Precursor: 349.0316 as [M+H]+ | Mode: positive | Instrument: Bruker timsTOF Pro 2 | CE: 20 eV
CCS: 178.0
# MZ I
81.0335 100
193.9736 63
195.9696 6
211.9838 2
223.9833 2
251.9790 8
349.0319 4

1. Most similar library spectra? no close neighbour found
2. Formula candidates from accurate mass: C15H12N2O4S2 (+1.4 ppm), C13H9N4O6P (-4.7 ppm), C8H12F3N4O4PS (-7.4 ppm), C12H8N6O5S (-9.7 ppm), C11H16Cl2F2N2O2S (-9.9 ppm); 140 CHNOPSFCl formulas within 10 ppm
3. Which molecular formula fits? C15H12N2O4S2
4. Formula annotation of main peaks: 251.9790 C10H6NO3S2+; 193.9736 C8H4NOS2+; 81.0335 C5H5O+
5. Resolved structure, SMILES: O=C(COC(=O)c1csc(-c2cccs2)n1)NCc1ccco1
